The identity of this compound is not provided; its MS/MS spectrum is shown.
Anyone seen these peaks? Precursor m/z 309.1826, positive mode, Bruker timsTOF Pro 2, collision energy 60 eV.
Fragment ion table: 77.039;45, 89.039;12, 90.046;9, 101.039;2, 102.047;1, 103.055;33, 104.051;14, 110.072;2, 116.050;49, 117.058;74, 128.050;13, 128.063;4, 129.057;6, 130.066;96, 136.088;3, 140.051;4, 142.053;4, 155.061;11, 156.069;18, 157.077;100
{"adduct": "[M+H]+", "formula": "C17H20N6", "groups": "secondary amine, benzene ring, pyrazole", "name": "2-methyl-N-[(1-phenyl-1H-pyrazol-3-yl)methyl]-5H,6H,7H,8H-[1,2,4]triazolo[1,5-a]pyridin-6-amine", "smiles": "c1cccc(-n2ccc(CNC3CCc4nc(C)nn4C3)n2)c1"}
